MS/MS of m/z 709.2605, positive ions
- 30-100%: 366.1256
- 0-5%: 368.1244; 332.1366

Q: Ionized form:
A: [2M+Na]+
Q: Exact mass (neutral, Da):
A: 343.1354
Q: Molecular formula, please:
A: C18H21N3O2S
Q: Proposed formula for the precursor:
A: C36H42N6NaO4S2+
Q: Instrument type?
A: Bruker timsTOF Pro 2
Q: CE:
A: 20/40/60 eV combined
Q: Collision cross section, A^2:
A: 261.2
